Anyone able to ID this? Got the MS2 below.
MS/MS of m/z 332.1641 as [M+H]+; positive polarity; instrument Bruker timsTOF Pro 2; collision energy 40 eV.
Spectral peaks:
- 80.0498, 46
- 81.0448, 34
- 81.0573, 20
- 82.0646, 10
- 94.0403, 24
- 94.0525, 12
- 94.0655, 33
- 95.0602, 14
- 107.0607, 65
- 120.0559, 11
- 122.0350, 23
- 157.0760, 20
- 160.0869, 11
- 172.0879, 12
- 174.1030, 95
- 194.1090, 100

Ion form [M+H]+; neutral M computed as 332.1641 - 1.0073 = 331.1568.
Formula: C15H18FN7O, +3.4 ppm, RDBE 10 (one of 43 candidates at 10 ppm).
Interpreting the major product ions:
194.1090 C10H13FN3+, loss of C5H6N4O
174.1030 C10H12N3+, loss of C5H7FN4O
107.0607 C6H7N2+, loss of C9H12FN5O
81.0448 C4H5N2+, loss of C11H14FN5O
80.0498 C5H6N+, loss of C10H13FN6O
Putative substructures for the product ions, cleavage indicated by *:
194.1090 *CC1CC(F)CN1Cc1ncccn1
174.1030 *CC1CC(*)CN1Cc1ncccn1
81.0448 *c1ncccn1
ID: Nc1nccnc1C(=O)NCC1CC(F)CN1Cc1ncccn1  FORMULA: C15H18FN7O
